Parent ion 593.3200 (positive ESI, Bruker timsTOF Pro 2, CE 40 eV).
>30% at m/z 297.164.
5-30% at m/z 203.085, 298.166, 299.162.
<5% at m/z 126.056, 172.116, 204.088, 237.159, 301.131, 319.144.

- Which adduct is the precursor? [2M+H]+
- exact_mass_neutral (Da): 296.1558
- State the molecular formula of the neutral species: C15H24N2O2S
- Which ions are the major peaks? 203.085 C8H15N2O2S+
- Groups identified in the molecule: amide, lactam, thioether
- Identify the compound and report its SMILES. O=C1CC(C(=O)N2CCSC3(CCCCC3)C2)CCN1
